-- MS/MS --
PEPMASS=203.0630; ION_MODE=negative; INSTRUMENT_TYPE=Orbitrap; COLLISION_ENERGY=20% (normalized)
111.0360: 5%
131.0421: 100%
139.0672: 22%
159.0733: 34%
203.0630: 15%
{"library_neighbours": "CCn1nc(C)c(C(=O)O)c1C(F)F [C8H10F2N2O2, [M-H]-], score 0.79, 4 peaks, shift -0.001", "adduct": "[M-H]-", "candidate_formulas": "C13H13Cl (-1.5 ppm), C11H9FN2O (+1.9 ppm), C8H10F2N2O2 (-3.7 ppm)", "formula": "C8H10F2N2O2", "fragments": "159.0733 C7H9F2N2-; 139.0672 C7H8FN2-; 131.0421 C5H5F2N2-; 111.0360 C5H4FN2-", "smiles": "Cc1cc(C(F)F)nn1C(C)C(=O)O"}
